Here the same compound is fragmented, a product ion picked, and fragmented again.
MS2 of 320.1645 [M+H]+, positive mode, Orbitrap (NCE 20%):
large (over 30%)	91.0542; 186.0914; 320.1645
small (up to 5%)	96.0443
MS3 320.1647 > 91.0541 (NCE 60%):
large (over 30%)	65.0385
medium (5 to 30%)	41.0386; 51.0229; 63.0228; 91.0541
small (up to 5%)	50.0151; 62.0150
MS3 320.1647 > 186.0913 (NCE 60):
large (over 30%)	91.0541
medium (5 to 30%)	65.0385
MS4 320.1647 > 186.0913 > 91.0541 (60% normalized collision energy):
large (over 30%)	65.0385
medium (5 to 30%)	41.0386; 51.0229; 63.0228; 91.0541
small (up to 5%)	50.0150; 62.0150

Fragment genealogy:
C21H22NO2+ -(C14H15NO2)-> C7H7+
C21H22NO2+ -(C9H10O)-> C12H12NO+ -(C5H5NO)-> C7H7+
1. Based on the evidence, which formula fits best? C21H21NO2
2. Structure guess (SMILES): COc1cccc(C2CC3C(=O)C=CC2N3Cc2ccccc2)c1
3. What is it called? 8-benzyl-6-(3-methoxyphenyl)-8-azabicyclo[3.2.1]oct-3-en-2-one
